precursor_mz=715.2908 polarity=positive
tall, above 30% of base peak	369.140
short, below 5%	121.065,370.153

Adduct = [2M+Na]+
Formula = C16H21F3N2O3
Smiles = COC1(C(F)(F)F)CCN(C(=O)NC2CCCc3occc32)CC1
Instrument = Bruker timsTOF Pro 2
Collision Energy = 60 eV
Ccs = 257.8
